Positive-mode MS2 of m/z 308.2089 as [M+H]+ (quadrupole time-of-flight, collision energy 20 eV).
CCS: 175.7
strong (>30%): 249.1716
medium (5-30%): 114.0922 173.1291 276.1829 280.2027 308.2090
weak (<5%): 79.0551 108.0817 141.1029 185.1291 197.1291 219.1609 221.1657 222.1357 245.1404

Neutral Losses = CH4O (methanol) to 276.1829
Formula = C15H25N5O2
Groups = amide; methoxy; tertiary amine; pyrrolidine
Smiles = CNC(=O)C1(COC)CCCN1Cc1cn(CC2CC2)nn1
Name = 1-{[1-(cyclopropylmethyl)-1H-1,2,3-triazol-4-yl]methyl}-2-(methoxymethyl)-N-methylpyrrolidine-2-carboxamide
